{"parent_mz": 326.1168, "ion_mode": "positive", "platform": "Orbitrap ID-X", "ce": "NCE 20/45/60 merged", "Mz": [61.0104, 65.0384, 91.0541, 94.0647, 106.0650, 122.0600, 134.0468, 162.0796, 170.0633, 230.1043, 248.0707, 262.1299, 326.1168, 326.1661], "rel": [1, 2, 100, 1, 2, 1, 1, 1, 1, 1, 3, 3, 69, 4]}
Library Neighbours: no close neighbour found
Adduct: [M+H]+
Neutral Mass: 325.1094
Candidate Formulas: C17H16ClN5 (+0.3 ppm), C9H17ClF5N5 (+0.8 ppm), C12H21FNO6P (+1.4 ppm), C14H16F5NO2 (-1.8 ppm); 26 CHNOPSFCl formulas within 5 ppm
Formula: C17H16ClN5
Neutral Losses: C6H6 (benzene) to 248.0707
Diagnostic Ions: 91.0541 = benzyl/tropylium
Smiles: c1ccccc1CNc1nc(Cl)nc(NCc2ccccc2)n1
